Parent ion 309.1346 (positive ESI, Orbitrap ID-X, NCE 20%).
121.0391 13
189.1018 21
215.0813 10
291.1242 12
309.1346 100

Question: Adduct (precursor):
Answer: [M+H]+
Question: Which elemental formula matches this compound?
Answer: C17H16N4O2
Question: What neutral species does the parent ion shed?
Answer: H2O (water) to 291.1242
Question: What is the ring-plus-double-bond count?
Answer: 12
Question: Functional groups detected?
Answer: amide, methoxy, benzene ring, pyridine, pyrazole
Question: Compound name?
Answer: EiM08-38451
Question: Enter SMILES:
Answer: COc1ccc(-c2cc(C(=O)Nc3ccccn3)n(C)n2)cc1
